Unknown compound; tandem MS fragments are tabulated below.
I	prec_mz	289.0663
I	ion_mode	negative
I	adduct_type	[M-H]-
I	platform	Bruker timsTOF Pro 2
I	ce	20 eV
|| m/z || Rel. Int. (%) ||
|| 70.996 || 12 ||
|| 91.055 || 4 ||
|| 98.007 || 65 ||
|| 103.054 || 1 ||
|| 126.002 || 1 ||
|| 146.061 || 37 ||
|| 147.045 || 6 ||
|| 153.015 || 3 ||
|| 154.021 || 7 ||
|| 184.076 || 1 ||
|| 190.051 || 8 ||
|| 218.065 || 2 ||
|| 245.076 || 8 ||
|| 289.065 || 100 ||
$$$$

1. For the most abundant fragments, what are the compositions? 245.076 C13H13N2OS-; 146.061 C9H8NO-; 98.007 C4H4NS-
2. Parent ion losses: CO2 (carbon dioxide) to 245.076
3. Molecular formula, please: C14H14N2O3S
4. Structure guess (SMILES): Cc1ncsc1C(=O)NC(Cc1ccccc1)C(=O)O
